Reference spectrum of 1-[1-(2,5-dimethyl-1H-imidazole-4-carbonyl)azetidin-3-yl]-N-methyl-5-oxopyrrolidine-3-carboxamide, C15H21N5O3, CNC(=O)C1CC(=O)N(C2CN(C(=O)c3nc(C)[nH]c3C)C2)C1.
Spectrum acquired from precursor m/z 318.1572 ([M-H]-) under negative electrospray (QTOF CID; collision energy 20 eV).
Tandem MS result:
112.041 (21%)[C5H6NO2-] 124.041 (3%)[C6H6NO2-] 138.067 (4%)[C6H8N3O-] 150.068 (3%)[C7H8N3O-] 176.084 (2%)[C9H10N3O-] 193.110 (32%)[C9H13N4O-] 205.110 (58%)[C10H13N4O-] 318.158 (100%)[C15H20N5O3-]
Collision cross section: 187.0
